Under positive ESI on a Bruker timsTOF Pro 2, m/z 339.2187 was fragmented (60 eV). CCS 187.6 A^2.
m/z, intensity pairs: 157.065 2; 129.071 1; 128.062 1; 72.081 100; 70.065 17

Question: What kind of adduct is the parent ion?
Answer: [M+H]+
Question: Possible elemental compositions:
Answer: C20H26N4O (+2.3 ppm), C20H34S2 (+3.6 ppm), C17H30N4OS (-7.7 ppm); 24 CHNOPSFCl formulas within 10 ppm
Question: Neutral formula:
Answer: C20H26N4O
Question: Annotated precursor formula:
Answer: C20H27N4O+
Question: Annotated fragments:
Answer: 72.081 C4H10N+; 70.065 C4H8N+
Question: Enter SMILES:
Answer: CN(C)CCn1ccc(NC(=O)C2CC23CCCc2ccccc23)n1
